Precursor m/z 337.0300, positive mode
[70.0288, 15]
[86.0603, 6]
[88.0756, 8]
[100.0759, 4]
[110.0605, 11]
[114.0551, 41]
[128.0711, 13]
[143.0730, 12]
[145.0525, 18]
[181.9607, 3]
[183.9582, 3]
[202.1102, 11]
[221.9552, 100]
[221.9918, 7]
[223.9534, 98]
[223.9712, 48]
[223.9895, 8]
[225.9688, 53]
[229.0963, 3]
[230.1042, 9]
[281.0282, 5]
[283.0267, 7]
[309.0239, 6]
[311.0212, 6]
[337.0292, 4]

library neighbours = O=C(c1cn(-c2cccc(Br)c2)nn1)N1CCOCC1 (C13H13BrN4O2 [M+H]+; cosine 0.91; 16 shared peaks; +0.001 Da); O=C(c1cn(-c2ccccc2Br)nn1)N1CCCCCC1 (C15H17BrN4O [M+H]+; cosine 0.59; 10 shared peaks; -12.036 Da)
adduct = [M+H]+
formula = C13H13BrN4O2
diagnostic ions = 100.0759 = methylene-morpholinium
smiles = c1cccc(-n2cc(C(=O)N3CCOCC3)nn2)c1Br
instrument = Bruker timsTOF Pro 2
collision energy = 20 eV
ccs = 165.7
